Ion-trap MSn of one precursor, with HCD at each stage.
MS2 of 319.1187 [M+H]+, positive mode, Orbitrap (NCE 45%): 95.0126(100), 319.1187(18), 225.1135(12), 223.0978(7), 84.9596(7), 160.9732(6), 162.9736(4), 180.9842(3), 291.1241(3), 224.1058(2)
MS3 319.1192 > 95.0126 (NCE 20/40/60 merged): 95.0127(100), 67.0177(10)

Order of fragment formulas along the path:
C18H15N4O2+ -(C13H12N4)-> C5H3O2+
- What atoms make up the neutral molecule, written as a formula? C18H14N4O2
- Any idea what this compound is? 3-[8-(FURAN-3-CARBONYL)-5H,6H,7H,8H-IMIDAZO[1,2-A]PYRIMIDIN-2-YL]BENZONITRILE
- Predicted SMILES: N#Cc1cccc(-c2cn3c(n2)N(C(=O)c2ccoc2)CCC3)c1
